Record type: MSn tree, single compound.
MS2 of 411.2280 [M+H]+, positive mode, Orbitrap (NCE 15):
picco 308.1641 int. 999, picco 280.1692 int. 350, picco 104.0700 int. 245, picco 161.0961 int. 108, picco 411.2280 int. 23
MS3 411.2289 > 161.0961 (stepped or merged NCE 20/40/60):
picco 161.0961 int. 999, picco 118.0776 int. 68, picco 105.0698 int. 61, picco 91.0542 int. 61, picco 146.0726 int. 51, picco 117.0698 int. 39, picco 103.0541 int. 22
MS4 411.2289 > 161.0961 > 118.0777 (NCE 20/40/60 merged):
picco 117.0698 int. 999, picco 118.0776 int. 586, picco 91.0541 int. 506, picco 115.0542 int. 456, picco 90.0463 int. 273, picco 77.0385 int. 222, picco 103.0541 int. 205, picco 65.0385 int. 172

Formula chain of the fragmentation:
C24H31N2O4+ -(C13H18N2O3)-> C11H13O+ -(C2H3O)-> C9H10+
1. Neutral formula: C24H30N2O4
2. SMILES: COC(=O)CCNC(=O)C(Cc1ccccc1)NC(=O)c1ccc(C(C)(C)C)cc1
